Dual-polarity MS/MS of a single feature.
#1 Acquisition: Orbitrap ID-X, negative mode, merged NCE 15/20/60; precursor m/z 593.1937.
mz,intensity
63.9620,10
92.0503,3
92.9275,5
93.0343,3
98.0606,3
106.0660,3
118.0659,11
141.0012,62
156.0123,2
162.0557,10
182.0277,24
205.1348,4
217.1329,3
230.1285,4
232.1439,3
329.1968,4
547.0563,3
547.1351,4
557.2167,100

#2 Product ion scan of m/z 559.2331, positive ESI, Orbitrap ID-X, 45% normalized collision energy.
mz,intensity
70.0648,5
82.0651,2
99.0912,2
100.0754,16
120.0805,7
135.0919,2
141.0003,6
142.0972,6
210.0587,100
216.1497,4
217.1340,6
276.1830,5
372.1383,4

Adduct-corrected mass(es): 558.2243 from 593.1937 as [M+Cl]-, 558.2258 from 559.2331 as [M+H]+.
{"formula": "C26H34N6O6S", "fragments": "from the [M+Cl]- precursor, 557.2167 C26H33N6O6S-; 162.0557 C9H8NO2-; 141.0012 C6H5O2S-; 118.0659 C8H8N-; 63.9620 O2S-", "smiles": "NC(N)=NCCCCC(=O)Nc1ccc(CC(NC(=O)C2CCCN2S(=O)(=O)c2ccccc2)C(=O)O)cc1"}
